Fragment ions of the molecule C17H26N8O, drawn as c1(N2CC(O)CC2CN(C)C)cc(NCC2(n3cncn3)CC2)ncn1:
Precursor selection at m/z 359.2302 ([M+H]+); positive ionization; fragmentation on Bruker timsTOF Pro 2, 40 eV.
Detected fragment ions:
```text
	122.072/0.02 (C6H8N3+)
	166.098/0.03 (C8H12N3O+)
	193.109/0.12 (C9H13N4O+)
	217.109/0.05 (C11H13N4O+)
	218.108/0.04
	245.140/0.08 (C13H17N4O+)
	256.131/0.02 (C12H14N7+)
	287.162/0.17
	296.163/0.03 (C15H18N7+)
	314.173/1.00 (C15H20N7O+)
```
